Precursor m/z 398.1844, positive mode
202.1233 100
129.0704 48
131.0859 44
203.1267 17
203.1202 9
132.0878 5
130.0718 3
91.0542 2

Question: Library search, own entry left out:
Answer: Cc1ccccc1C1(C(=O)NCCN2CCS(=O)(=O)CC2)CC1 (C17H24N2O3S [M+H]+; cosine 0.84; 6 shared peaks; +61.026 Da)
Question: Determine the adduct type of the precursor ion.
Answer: [M+Na]+
Question: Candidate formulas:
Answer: C23H25N3O2 (+1.3 ppm), C19H21N9 (+8.5 ppm), C16H32ClF2NO4 (-9.6 ppm); 61 CHNOPSFCl formulas within 10 ppm
Question: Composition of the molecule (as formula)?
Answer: C23H25N3O2
Question: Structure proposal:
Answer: Cc1ccccc1Cc1noc(CN2CCOC3(CCc4ccccc43)C2)n1
Question: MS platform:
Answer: Bruker timsTOF Pro 2
Question: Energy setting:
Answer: 40 eV
Question: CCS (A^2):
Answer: 182.3
